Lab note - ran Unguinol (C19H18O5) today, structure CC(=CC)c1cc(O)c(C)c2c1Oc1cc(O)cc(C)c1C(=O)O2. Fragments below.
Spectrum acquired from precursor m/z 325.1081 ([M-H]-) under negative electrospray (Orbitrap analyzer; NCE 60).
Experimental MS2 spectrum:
tall, > 30 %: 105.0343,199.0758,213.0914,223.0756,225.0549,226.0626,237.0911,241.0861,251.0702,254.0574,257.1172,265.0857,266.0936,269.0807. medium, 5–30 %: 41.0030,123.0449,175.0397,197.0601,227.0705,239.0704.
